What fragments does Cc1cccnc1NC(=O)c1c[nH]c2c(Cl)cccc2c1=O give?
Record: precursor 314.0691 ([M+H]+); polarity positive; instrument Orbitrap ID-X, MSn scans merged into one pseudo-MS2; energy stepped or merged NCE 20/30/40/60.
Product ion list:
strong (>30%): 65.0385 109.0759 [C6H9N2+] 110.0600 150.0104 [C8H5ClN+] 206.0004 [C10H5ClNO2+] 314.0690 [C16H13ClN3O2+]
medium (5-30%): 92.0494 [C6H6N+] 114.0337 [C8H4N+] 122.9995 162.0105 [C9H5ClN+] 178.0054 [C9H5ClNO+]
